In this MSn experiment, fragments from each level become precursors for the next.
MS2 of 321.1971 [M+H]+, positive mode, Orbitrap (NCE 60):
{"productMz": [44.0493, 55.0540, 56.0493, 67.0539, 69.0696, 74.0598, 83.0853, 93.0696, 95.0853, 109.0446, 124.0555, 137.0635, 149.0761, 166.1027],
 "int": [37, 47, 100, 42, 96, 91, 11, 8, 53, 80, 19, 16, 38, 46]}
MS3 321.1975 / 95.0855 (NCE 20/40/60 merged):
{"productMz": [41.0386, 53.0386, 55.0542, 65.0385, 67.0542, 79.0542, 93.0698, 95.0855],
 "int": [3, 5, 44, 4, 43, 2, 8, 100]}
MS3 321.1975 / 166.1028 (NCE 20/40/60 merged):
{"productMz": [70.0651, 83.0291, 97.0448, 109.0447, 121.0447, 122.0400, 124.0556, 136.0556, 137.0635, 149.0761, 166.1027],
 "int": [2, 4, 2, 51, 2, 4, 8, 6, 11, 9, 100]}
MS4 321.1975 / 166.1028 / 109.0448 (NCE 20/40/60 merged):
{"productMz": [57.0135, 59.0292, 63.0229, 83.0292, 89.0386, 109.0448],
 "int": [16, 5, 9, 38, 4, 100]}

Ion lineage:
C18H26FN2O2+, minus C11H15FN2O2 gives C7H11+
C18H26FN2O2+, minus C8H13NO2 gives C10H13FN+, minus C3H7N gives C7H6F+
Question: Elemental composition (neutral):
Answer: C18H25FN2O2
Question: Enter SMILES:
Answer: CC1(C)CC(NC(=O)NCC2(c3ccc(F)cc3)CC2)CCO1
